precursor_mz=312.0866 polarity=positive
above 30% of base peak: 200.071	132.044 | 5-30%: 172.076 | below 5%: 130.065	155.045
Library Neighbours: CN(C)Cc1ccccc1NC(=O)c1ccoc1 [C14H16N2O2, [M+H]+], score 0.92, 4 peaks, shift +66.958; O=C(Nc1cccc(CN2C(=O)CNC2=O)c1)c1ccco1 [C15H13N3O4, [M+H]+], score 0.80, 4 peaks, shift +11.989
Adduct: [M+H]+
Formula: C17H13NO5
Fragments: 200.071 C12H10NO2+; 172.076 C11H10NO+; 132.044 C8H6NO+
Groups: ester; amide; benzene ring; furan
Smiles: O=C(Nc1ccccc1COC(=O)c1ccco1)c1ccco1
Instrument: Orbitrap ID-X
Collision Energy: NCE 20
